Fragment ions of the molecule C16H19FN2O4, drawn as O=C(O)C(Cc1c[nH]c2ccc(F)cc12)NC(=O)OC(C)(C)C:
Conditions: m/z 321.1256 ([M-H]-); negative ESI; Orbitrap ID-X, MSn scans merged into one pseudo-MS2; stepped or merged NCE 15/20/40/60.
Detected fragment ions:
dominant [30-100%]:
100.0041 [C3H2NO3-] / 148.0569 [C9H7FN-] / 160.0567 [C10H7FN-] / 204.0464 [C11H7FNO2-] / 247.0523 [C12H8FN2O3-]
intermediate [5-30%]:
41.9984 [CNO-] / 72.0090 [C2H2NO2-] / 126.0350 [C9H4N-] / 134.0412 [C8H5FN-] / 140.0506 [C10H6N-] / 203.0626 [C11H8FN2O-]
minor [0-5%]:
146.0413 [C9H5FN-]
